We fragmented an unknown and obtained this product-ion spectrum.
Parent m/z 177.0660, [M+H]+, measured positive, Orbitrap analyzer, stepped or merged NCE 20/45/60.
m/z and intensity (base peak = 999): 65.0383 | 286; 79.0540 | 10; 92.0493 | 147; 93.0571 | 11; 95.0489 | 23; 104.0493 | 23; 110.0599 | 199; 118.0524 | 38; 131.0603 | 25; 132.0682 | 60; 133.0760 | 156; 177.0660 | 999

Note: [M+H]+ assumed; M = 177.0660 - 1.0073 = 176.0587 Da.
At 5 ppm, C9H8N2O2 stands as the lone formula (error +0.8 ppm, RDBE 7).
Explaining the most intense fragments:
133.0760 C8H9N2+, loss of carbon dioxide (CO2)
132.0682 C8H8N2+, loss of CHO2
118.0524 C7H6N2+, loss of C2H3O2
Substructures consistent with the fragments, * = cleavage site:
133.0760 *c1cnc2ccc(C)cn12
132.0682 *c1cnc2ccc(C)cn12
118.0524 *c1ccc2ncc(*)n2c1
The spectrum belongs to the C9H8N2O2 compound c1c(C)ccc2ncc(C(=O)O)n12.
